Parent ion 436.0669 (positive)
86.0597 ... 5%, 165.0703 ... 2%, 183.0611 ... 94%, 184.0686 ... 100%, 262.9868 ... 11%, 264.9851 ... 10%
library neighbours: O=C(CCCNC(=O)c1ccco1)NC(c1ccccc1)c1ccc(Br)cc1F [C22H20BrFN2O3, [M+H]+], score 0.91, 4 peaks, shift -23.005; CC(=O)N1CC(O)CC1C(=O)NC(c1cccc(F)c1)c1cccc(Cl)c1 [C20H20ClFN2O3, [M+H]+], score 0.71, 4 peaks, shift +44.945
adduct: [M+H]+
formula: C19H19BrFN3O3
precursor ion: C19H20BrFN3O3+
smiles: NC(=O)C1CN(C(=O)NC(c2ccccc2)c2ccc(Br)cc2F)CCO1
instrument: Bruker timsTOF Pro 2
collision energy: 60 eV
ccs: 192.8
